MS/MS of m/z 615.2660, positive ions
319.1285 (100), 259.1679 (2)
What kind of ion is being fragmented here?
[2M+Na]+
What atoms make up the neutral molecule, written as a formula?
C15H16N6O
Give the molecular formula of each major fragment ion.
319.1285 C15H16N6NaO+
Instrument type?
Bruker timsTOF Pro 2
Which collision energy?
60 eV
CCS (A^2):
243.9
